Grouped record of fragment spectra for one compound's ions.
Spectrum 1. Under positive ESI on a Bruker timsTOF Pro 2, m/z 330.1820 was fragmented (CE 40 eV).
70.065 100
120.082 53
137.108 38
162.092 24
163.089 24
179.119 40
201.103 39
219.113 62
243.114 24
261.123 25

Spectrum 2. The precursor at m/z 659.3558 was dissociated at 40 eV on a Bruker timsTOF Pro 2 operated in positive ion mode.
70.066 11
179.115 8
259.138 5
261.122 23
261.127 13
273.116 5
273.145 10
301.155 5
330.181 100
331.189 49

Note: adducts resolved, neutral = 329.1747 from 330.1820 as [M+H]+; 329.1743 from 659.3558 as [2M+H]+.
1. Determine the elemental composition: C18H23N3O3
2. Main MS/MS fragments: from the [2M+H]+ precursor, 330.181 C18H24N3O3+; 301.155 C17H21N2O3+; 261.122 C14H17N2O3+; 70.066 C4H8N+
3. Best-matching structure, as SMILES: CC(=O)Nc1c(C)ccc(NC(=O)C2CC(=O)N(C3CC3)C2)c1C
